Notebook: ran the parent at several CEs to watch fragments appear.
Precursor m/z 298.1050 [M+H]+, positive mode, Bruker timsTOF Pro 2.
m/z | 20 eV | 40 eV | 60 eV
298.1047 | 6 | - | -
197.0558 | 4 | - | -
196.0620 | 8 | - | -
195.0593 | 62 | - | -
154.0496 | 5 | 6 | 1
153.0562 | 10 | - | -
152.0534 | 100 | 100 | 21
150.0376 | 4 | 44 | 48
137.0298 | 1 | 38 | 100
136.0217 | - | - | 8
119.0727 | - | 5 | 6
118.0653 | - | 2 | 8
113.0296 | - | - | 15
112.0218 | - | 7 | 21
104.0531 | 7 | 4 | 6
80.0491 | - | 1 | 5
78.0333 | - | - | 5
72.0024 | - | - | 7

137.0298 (C7H7NS+) becomes the base peak at high energy, while 152.0534 (C8H10NS+) holds that role at low energy.
fragments	195.0593 C9H11N2OS+, 152.0534 C8H10NS+, 150.0376 C8H8NS+, 137.0298 C7H7NS+, 113.0296 C5H7NS+, 112.0218 C5H6NS+
formula	C13H19N3OS2
smiles	s1cc(C)nc1C(NC(=O)N1CCSCC1)C1CC1
